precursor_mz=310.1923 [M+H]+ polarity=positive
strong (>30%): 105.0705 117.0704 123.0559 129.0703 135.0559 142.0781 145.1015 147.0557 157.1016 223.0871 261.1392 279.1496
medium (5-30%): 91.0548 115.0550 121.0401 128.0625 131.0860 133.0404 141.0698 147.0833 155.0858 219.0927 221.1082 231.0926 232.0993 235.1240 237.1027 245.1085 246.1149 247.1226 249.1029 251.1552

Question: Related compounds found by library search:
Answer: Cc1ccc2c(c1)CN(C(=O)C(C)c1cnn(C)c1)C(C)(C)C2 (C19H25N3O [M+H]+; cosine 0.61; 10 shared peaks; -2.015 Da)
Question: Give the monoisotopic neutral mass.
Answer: 309.1841
Question: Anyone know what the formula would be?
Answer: C19H23N3O
Question: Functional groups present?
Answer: amide; benzene ring; pyridine
Question: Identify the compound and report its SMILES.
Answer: CNC(=O)c1cccnc1N1CCc2ccccc2C(C)(C)C1
Question: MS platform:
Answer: Bruker timsTOF Pro 2
Question: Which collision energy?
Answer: 40 eV
Question: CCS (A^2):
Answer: 173.6
